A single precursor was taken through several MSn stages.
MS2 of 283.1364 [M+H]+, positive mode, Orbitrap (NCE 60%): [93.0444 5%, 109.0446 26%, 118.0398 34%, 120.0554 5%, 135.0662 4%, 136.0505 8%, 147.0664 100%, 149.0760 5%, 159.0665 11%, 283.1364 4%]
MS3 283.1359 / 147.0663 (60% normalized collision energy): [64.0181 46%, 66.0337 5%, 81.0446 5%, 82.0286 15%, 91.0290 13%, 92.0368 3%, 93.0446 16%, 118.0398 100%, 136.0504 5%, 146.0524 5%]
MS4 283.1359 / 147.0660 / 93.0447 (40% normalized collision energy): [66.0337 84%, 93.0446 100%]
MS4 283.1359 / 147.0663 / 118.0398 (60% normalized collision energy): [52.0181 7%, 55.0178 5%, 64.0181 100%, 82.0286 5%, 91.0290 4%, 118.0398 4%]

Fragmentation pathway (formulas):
C16H16FN4+, minus C9H9F gives C7H7N4+, minus C2H2N2 gives C5H5N2+
C16H16FN4+, minus C9H9F gives C7H7N4+, minus CH3N gives C6H4N3+
- Neutral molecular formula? C16H15FN4
- SMILES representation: Fc1ccccc1C1CCN(c2ncnc3[nH]ccc23)C1
